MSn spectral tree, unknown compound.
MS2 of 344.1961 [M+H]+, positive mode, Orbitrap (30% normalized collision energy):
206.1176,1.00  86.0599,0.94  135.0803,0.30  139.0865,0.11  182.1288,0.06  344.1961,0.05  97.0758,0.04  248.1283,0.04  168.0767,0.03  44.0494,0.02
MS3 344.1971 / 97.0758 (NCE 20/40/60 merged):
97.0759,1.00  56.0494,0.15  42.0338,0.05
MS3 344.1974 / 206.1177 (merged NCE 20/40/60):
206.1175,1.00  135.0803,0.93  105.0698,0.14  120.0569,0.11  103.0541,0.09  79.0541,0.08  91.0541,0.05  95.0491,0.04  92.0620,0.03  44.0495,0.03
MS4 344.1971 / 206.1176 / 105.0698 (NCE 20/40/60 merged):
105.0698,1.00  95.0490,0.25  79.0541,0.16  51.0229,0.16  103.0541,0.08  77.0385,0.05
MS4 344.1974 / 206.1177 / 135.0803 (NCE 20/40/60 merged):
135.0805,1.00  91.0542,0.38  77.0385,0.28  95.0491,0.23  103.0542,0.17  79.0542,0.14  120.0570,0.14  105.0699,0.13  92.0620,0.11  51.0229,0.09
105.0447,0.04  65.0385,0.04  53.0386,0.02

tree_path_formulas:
C19H26N3O3+, minus C14H17NO3 gives C5H9N2+
C19H26N3O3+, minus C7H10N2O gives C12H16NO2+, minus C4H7NO2 gives C8H9+
C19H26N3O3+, minus C7H10N2O gives C12H16NO2+, minus C3H5NO gives C9H11O+
- Neutral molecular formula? C19H25N3O3
- Structure, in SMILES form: COc1cc(CC(=O)N2CCOCC2c2c(C)n[nH]c2C)ccc1C
